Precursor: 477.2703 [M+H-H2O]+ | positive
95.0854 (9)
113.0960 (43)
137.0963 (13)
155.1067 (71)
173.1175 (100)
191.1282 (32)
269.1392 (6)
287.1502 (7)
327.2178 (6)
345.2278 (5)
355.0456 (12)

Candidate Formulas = C18H39N8O6P (+1.2 ppm), C23H42O11 (+1.8 ppm), C28H38N4O2S (+4.1 ppm); 83 CHNOPSFCl formulas within 5 ppm
Formula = C23H42O11
Fragments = 191.1282 C9H19O4+, 173.1175 C9H17O3+, 155.1067 C9H15O2+, 137.0963 C9H13O+, 113.0960 C7H13O+
Class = Carbohydrates and carbohydrate conjugates
Smiles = CCC(C)C(CC(O)CC(=O)O)OC(=O)CC(O)CC(OC1OC(CO)C(O)C1O)C(C)CC
Instrument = Orbitrap ID-X
Collision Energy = NCE 15%
